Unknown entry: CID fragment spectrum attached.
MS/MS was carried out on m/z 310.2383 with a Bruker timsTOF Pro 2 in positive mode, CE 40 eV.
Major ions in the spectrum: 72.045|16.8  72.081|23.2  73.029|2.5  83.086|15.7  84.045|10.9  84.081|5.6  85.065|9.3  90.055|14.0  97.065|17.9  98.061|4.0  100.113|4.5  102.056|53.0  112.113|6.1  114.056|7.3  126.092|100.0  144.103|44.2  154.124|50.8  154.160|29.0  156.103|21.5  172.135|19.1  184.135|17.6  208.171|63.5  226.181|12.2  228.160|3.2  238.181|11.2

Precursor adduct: [M+H]+. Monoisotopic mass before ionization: 309.2304. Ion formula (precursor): C18H32NO3+. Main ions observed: 208.171 C13H22NO+; 172.135 C9H18NO2+; 156.103 C8H14NO2+; 154.160 C10H20N+; 154.124 C9H16NO+; 144.103 C7H14NO2+; 126.092 C7H12NO+; 72.081 C4H10N+. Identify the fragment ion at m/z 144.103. C7H14NO2+. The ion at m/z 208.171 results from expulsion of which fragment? C5H10O2. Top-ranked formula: C18H31NO3. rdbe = 4. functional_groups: amide. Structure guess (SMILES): O=C(CCOC1CCOCC1)N(CC1CC1)C1CCCCC1.
